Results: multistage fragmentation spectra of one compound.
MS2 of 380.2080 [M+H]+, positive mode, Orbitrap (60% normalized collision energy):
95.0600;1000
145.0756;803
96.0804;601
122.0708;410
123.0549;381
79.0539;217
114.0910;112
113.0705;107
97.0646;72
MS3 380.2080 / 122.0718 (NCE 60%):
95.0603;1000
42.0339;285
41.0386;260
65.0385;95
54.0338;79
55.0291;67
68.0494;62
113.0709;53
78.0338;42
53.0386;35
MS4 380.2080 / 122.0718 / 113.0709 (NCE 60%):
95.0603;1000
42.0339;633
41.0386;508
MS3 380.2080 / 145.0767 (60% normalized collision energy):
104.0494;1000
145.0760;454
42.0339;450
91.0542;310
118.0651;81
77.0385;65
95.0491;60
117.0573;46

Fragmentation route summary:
C21H26N5O2+, minus C15H18N2O2 gives C6H8N3+
C21H26N5O2+, minus C12H17N3O2 gives C9H9N2+
What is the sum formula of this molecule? C21H25N5O2
What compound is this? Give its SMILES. Cc1cc(CC(=O)NC2CC(Cn3ccnc3-c3ccccc3)CC2O)n[nH]1
